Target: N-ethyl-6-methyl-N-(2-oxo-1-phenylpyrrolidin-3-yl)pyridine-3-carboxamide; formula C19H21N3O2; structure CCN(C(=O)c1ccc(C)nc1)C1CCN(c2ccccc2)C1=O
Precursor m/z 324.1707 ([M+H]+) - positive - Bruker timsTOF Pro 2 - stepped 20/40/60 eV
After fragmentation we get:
  120.0449 = 999
  92.0499 = 564
  324.1711 = 497
  122.0596 = 77
  203.1180 = 72
  94.0651 = 52
  106.0656 = 44
  65.0388 = 44
  191.1184 = 23
CCS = 182.0
